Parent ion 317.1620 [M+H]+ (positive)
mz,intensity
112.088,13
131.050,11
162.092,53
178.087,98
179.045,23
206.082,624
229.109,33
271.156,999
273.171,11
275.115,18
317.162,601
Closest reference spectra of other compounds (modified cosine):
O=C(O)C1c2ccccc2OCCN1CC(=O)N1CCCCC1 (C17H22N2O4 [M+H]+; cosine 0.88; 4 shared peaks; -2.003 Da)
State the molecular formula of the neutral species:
C16H20N4O3
Characteristic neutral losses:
CH2O2 (formic acid (or H2O + CO)) to 271.156
Propose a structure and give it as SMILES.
CC(C)n1ncnc1CN1CCOc2ccccc2C1C(=O)O
MS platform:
Bruker timsTOF Pro 2
Collision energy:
20 eV
CCS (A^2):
172.1
